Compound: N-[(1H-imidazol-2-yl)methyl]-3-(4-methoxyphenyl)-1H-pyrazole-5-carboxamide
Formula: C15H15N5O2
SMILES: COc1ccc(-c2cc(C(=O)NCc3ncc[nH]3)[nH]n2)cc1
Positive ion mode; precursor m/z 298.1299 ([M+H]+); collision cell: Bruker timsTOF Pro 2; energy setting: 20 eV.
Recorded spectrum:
(81.045,11)  (98.072,4)  (201.066,100)  (218.093,78)  (219.078,2)  (280.119,3)  (281.104,9)  (298.130,94)
Collision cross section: 177.2
